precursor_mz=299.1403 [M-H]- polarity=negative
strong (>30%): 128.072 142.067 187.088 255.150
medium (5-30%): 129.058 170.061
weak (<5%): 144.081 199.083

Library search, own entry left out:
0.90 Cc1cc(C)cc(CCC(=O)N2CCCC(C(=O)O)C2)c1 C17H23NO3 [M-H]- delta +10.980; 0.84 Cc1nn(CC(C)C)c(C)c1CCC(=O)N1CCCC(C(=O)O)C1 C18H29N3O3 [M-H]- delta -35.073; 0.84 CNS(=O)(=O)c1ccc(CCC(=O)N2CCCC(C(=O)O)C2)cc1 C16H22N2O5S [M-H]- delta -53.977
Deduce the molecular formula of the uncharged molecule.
C17H20N2O3
Proposed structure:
CC1(C(=O)O)CCN(C(=O)CCc2ccc3[nH]ccc3c2)C1
Instrument:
Bruker timsTOF Pro 2
Which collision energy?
40 eV
CCS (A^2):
165.1
